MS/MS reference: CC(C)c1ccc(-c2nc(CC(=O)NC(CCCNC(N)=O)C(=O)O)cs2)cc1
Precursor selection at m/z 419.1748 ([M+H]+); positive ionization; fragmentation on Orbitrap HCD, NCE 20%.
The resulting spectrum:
- intermediate (5-30%): 419.174 244.079 262.090
- dominant (30-100%): 402.148 358.158
